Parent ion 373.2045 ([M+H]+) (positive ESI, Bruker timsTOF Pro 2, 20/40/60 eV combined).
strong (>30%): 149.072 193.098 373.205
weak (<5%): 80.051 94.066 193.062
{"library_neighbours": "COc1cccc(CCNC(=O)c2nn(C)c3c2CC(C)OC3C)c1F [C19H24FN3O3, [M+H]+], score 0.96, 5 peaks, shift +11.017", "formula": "C20H25FN4O2", "smiles": "n1cc(F)ccc1C1CCN(C(=O)c2nn(C)c3c2CC(C)OC3C)CC1"}
